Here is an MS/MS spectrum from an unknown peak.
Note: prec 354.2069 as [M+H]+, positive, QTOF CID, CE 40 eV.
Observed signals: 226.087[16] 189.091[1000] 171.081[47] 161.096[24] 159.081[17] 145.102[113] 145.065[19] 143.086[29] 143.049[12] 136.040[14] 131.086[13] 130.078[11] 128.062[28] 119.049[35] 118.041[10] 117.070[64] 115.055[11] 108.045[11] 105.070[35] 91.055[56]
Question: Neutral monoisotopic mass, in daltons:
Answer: 353.1991
Question: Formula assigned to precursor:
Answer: C22H28NO3+
Question: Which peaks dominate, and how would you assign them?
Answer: 189.091 C12H13O2+, 171.081 C12H11O+, 145.102 C11H13+, 117.070 C9H9+, 91.055 C7H7+
Question: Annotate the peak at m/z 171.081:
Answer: C12H11O+
Question: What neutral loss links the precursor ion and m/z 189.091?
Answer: C10H15NO
Question: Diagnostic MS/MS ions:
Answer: 91.055 = benzyl/tropylium
Question: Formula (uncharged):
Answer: C22H27NO3
Question: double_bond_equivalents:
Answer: 10
Question: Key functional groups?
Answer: amide; phenol; benzene ring
Question: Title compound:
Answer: N-(5-tert-butyl-2-hydroxyphenyl)-3-(oxan-3-yl)benzamide
Question: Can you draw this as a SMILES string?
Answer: CC(C)(C)c1ccc(O)c(NC(=O)c2cccc(C3CCCOC3)c2)c1
